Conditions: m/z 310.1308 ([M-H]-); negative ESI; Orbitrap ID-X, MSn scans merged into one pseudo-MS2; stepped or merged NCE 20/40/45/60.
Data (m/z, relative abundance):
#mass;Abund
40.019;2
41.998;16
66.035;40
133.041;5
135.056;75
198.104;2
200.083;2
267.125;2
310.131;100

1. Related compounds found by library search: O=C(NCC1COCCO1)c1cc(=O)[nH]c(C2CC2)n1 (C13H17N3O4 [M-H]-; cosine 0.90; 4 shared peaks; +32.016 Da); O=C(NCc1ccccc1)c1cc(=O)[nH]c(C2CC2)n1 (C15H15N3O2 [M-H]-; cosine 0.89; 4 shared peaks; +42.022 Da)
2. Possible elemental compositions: C8H18F5N5O2 (0.0 ppm), C16H17N5O2 (-0.5 ppm), C10H23Cl2N7 (-3.6 ppm), C11H17F4N5O (+3.7 ppm); 14 CHNOPSFCl formulas within 5 ppm
3. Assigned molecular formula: C16H17N5O2
4. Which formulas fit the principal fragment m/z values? 135.056 C7H7N2O-; 133.041 C7H5N2O-; 41.998 CNO-
5. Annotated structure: O=C(Nc1cnc(CC2CC2)nc1)c1cc(=O)[nH]c(C2CC2)n1
